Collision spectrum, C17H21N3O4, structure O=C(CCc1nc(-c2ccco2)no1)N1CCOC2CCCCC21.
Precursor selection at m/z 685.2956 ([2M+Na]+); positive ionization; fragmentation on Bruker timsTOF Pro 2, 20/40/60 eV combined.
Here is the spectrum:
224.129 8
246.110 3
354.144 100
